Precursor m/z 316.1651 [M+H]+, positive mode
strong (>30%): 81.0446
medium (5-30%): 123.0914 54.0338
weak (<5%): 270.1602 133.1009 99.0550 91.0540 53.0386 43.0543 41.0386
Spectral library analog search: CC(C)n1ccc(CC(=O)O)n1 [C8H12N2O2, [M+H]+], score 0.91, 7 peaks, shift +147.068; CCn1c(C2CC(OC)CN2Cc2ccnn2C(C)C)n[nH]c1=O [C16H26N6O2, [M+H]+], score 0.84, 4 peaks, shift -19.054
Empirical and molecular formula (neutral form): C17H21N3O3
So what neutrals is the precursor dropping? CH2O2 (formic acid (or H2O + CO)) to 270.1602
Indicative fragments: 91.0540 = benzyl/tropylium
Elucidated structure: CC(C)n1ccc(CN2CCOc3ccccc3C2C(=O)O)n1
Instrument: Orbitrap ID-X, MSn scans merged into one pseudo-MS2
Collision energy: merged NCE 20/30/40/60
